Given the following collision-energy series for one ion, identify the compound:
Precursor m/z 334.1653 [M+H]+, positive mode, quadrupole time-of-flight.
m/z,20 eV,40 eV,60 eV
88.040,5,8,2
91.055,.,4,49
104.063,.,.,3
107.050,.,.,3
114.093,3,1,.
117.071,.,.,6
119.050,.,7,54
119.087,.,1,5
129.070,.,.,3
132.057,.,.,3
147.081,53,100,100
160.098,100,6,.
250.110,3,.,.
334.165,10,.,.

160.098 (C7H14NO3+) rules the low-energy spectrum, and 147.081 (C10H11O+) rules the high-energy one.
{"formula": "C18H23NO5", "smiles": "c12cc(CC(=O)N(CC(=O)O)C3CCOCC3)ccc1OCCC2"}
